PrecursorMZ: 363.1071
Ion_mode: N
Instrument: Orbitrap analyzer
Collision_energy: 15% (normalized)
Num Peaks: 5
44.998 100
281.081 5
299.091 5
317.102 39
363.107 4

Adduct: [M+HCOO]-
Neutral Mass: 318.1103
Precursor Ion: C18H19O8-
Formula: C17H18O6
Groups: alcohol; benzene ring
Smiles: O=c1cc(CCc2ccccc2)oc2c1C(O)C(O)C(O)C2O
Name: Agarotetrol
Main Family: Thymelaeaceae
